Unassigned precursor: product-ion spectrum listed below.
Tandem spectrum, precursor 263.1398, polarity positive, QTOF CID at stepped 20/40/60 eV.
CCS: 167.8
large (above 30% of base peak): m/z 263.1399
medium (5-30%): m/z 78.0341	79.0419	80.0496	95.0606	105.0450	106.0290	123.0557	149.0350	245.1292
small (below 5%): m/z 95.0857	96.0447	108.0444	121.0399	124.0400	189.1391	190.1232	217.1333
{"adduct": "[M+H]+", "formula": "C14H18N2O3", "smiles": "O=C(NC1CCCCCC1C(=O)O)c1ccncc1", "name": "2-(pyridine-4-amido)cycloheptane-1-carboxylic acid"}
